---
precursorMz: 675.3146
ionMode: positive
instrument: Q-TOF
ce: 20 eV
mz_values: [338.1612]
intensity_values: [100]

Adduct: [2M+H]+
Neutral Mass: 337.1539
Formula: C18H19N5O2
Precursor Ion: C36H39N10O4+
